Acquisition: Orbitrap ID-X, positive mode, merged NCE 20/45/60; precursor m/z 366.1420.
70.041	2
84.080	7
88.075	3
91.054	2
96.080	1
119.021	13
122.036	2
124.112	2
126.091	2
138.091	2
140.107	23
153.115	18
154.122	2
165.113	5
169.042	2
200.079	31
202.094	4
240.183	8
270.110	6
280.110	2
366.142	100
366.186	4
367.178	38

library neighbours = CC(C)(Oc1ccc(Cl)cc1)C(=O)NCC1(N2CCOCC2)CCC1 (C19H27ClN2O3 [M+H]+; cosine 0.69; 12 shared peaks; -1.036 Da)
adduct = [M+Na]+
neutral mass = 343.1532
candidate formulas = C16H23F2N3OS (-0.6 ppm), C14H25F3NO3P (+1.1 ppm), C18H21N3O4 (-1.2 ppm), C15H22FN3O5 (-4.6 ppm); 25 CHNOPSFCl formulas within 5 ppm
formula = C18H21N3O4
fragments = 270.110 C14H17NNaO3+, 202.094 C9H13N3NaO+, 200.079 C9H11N3NaO+, 119.021 C4H4N2NaO+, 84.080 C5H10N+
rdbe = 10
smiles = COc1ccccc1OCC(=O)N1CCCC(Oc2ncccn2)C1
